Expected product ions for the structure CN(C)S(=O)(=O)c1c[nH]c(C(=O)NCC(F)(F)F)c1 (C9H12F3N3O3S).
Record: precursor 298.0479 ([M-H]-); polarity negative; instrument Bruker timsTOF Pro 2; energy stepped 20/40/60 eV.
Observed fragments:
BIG PEAKS, above 30% of base peak:
150.0238	258.0359	298.0480
MID-SIZE PEAKS, 5-30%:
151.0317	170.0297	190.0362	214.9942	278.0422
Ion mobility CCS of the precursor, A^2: 159.9
